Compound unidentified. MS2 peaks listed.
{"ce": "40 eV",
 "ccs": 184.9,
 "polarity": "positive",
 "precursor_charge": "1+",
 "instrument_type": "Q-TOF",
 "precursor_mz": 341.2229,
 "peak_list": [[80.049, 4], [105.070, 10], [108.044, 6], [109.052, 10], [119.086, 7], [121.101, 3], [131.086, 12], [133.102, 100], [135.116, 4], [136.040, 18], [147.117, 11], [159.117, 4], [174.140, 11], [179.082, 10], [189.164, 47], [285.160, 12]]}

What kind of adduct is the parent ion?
[M+H]+
Molecular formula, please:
C21H28N2O2
Key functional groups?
amide, benzene ring, pyridine
Structure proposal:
Cc1cc(C(C)(C)C)cc(C)c1CCNC(=O)c1ccn(C)c(=O)c1
